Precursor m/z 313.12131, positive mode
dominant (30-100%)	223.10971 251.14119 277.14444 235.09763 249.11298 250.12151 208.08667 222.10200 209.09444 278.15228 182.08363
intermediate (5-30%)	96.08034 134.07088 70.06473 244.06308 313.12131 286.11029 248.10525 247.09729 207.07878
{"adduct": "[M+H]+", "candidate_formulas": "C17H17ClN4 (-0.5 ppm), C17H16F4O (+1.0 ppm), C15H21FN2S2 (+3.3 ppm), C11H21FN2O5S (-4.8 ppm); 25 CHNOPSFCl formulas within 5 ppm", "formula": "C17H17ClN4", "fragments": "277.14444 C17H17N4+; 250.12151 C15H14N4+; 249.11298 C15H13N4+; 235.09763 C14H11N4+; 208.08667 C13H10N3+", "smiles": "Cc1cc(N2CCCC2)n2ncc(-c3ccccc3Cl)c2n1", "instrument": "Orbitrap ID-X", "collision_energy": "NCE 60"}
